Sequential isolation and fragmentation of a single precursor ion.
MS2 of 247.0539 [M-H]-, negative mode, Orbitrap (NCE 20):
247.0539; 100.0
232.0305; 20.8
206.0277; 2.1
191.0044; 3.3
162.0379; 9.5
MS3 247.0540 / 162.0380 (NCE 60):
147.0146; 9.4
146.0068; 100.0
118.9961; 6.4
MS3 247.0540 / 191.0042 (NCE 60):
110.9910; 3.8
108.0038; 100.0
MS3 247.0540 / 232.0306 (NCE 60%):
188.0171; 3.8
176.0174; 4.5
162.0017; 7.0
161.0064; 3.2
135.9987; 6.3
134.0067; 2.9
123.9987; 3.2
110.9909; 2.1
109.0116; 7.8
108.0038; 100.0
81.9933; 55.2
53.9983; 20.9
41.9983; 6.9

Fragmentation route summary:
C12H11N2O2S-, minus CH3 gives C11H8N2O2S-
Formula: C12H12N2O2S
Class: Organic oxygen compounds > Organooxygen compounds > Carbonyl compounds
Name: Enoximone
Smiles: CSc1ccc(C(=O)c2[nH]c(=O)[nH]c2C)cc1
